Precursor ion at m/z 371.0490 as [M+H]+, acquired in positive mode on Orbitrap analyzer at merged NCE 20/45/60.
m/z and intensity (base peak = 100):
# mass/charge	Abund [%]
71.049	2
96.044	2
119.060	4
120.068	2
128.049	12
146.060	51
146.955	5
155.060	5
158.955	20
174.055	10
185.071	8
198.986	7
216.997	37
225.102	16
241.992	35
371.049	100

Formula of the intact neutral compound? C17H15BrN4O. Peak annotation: 241.992 C8H9BrN3O+; 225.102 C14H13N2O+; 185.071 C11H9N2O+; 158.955 C4H4BrN2+; 128.049 C9H6N+. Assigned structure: O=C(c1ccc2ccccc2n1)N1CC(Cn2cc(Br)cn2)C1.
